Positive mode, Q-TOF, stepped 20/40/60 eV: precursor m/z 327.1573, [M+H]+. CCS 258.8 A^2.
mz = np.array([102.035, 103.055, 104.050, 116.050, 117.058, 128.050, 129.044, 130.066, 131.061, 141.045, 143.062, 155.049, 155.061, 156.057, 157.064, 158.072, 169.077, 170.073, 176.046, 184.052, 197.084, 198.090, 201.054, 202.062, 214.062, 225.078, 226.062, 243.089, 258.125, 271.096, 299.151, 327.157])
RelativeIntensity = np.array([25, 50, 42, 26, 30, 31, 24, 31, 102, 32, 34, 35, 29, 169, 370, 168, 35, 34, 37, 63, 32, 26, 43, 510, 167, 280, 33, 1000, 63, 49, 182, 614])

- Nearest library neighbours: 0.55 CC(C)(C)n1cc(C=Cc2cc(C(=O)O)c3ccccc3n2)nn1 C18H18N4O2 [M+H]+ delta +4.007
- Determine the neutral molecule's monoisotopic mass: 326.1491
- Deduce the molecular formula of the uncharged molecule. C16H18N6O2
- Write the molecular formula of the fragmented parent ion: C16H19N6O2+
- Proposed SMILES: CCC(C)n1ncc2c(C(=O)O)cc(C=Cc3cn(C)nn3)nc21
